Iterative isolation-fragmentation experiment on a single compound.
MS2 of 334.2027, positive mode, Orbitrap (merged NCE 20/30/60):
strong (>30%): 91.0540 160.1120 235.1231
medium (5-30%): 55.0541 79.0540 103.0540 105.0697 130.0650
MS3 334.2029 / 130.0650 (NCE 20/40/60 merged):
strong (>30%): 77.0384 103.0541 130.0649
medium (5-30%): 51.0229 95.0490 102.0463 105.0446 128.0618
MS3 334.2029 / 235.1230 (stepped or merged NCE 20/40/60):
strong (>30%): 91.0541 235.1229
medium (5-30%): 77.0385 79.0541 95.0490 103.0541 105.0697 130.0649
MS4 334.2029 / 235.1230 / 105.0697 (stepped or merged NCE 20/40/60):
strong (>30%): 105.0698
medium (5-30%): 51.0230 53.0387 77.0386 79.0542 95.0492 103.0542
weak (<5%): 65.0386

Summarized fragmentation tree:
C20H24N5+, minus C11H16N4 gives C9H8N+
Adduct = [M+H]+
Formula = C20H23N5
Smiles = CCC(C)(N=Cc1ccccc1)c1nnnn1-c1c(C)cccc1C
